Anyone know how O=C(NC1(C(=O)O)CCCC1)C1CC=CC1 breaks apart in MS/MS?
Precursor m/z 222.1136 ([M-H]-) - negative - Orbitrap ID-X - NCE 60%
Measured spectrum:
MZ: 41.9981 | intensity: 12 | ion: CNO-; MZ: 65.0391 | intensity: 21 | ion: C5H5-; MZ: 128.0711 | intensity: 100 | ion: C6H10NO2-
